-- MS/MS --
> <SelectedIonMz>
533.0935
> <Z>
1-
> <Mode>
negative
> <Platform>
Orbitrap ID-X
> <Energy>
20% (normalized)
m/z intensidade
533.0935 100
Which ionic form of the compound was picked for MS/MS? [M-H]-. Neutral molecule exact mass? 534.1029. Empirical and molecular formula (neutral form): C25H23IN6. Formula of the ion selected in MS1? C25H22IN6-.
